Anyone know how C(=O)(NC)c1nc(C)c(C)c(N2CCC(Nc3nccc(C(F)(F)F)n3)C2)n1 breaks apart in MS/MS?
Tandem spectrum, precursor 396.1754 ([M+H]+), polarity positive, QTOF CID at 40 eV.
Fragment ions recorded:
{"ions": {"216.0749": [100, "C9H9F3N3+"], "337.1396": [62, "C15H16F3N6+"], "396.1766": [51, "C17H21F3N7O+"], "233.1406": [46, "C12H17N4O+"], "174.1036": 30, "309.1087": [30, "C13H12F3N6+"], "378.1664": [22, "C17H19F3N7+"], "188.0440": [19, "C7H5F3N3+"], "176.1138": 18, "181.1092": [14, "C8H13N4O+"], "185.0842": 13, "175.0998": 12, "193.1092": [12, "C9H13N4O+"], "215.1301": 12, "163.0989": 9, "310.1207": 8, "205.1097": [7, "C10H13N4O+"], "280.0819": 7, "320.1131": [6, "C15H13F3N5+"], "199.0483": [6, "C9H6F3N2+"]}}
